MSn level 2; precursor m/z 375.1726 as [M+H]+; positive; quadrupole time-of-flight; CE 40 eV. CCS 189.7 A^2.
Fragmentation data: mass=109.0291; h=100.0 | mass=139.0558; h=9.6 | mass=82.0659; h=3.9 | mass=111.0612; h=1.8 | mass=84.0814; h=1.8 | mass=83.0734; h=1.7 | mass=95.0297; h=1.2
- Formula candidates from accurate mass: C20H23FN2O4 (+3.0 ppm), C15H29F3N2OS2 (-5.4 ppm), C15H21F3N6O2 (-6.6 ppm), C16H32Cl2O5 (+7.1 ppm), C17H23N6O2P (+8.9 ppm); 91 CHNOPSFCl formulas within 10 ppm
- Which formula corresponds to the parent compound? C20H23FN2O4
- Assign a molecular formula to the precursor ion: C20H24FN2O4+
- Report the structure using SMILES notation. Cc1occc1C(=O)NC1CCN(C(=O)C(C)Oc2cccc(F)c2)CC1
